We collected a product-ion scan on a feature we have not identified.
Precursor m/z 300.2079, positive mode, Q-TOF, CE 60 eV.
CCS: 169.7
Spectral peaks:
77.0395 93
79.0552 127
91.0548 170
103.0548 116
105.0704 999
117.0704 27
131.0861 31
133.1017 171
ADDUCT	[M+H]+
FORMULA	C18H25N3O
RDBE	8
SMILES	CCc1ccc(CCN2CC(OC)CC2c2ncc[nH]2)cc1
